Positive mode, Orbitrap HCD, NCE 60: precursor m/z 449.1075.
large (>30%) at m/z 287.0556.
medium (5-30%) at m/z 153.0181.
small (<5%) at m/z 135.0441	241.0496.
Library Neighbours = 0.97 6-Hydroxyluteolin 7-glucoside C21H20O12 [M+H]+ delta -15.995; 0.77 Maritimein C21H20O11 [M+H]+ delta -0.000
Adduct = [M+H]+
Formula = C21H20O11
Fragments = 287.0556 C15H11O6+; 153.0181 C7H5O4+
Neutral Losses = C6H10O5 (an anhydrohexose) to 287.0556
Diagnostic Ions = 153.0181 = flavonoid A-ring RDA ion (1,3A+)
Class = Phenylpropanoids and polyketides > Flavonoids > Flavonoid glycosides
Np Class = Shikimates and Phenylpropanoids; Flavonoids; Flavones
Smiles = O=c1cc(-c2ccc(OC3OC(CO)C(O)C(O)C3O)c(O)c2)oc2cc(O)cc(O)c12
Name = luteolin-4'-o-glucoside
Reported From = Punica granatum, Pseudognaphalium affine, Phillyrea latifolia, Lathyrus pratensis, among others
